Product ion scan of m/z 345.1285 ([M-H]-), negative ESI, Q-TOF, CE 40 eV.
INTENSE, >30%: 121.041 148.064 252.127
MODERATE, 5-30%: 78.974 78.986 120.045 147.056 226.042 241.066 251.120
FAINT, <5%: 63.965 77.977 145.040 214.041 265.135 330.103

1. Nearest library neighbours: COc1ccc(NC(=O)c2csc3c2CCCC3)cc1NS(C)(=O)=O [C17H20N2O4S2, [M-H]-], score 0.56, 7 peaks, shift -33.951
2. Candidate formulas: C13H25F3N2OS2 (-0.8 ppm), C18H22N2O3S (+1.9 ppm), C23H19FO2 (-3.3 ppm), C15H23F5OS (-9.2 ppm); 78 CHNOPSFCl formulas within 10 ppm
3. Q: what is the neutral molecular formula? C18H22N2O3S
4. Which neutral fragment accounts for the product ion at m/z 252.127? C2H5O2S
5. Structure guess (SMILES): COc1cc(NC2CC(c3ccccc3)C2)ccc1NS(C)(=O)=O
